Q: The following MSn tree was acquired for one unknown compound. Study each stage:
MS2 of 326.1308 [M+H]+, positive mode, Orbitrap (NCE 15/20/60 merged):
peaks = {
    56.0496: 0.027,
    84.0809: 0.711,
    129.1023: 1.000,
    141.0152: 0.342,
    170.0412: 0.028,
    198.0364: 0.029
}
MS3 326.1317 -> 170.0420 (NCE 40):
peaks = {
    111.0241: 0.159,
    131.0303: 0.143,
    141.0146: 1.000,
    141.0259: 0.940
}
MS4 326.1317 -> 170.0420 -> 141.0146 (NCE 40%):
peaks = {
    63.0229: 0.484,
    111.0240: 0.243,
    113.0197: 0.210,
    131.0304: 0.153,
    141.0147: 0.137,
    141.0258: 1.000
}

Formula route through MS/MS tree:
C15H18F2N3O3+ -(C7H12N2O2)-> C8H6F2NO+ -(CH3N)-> C7H3F2O+
Formula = C15H17F2N3O3
Smiles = O=C(CNC(=O)c1ccc(F)c(F)c1)NC1CCCCNC1=O
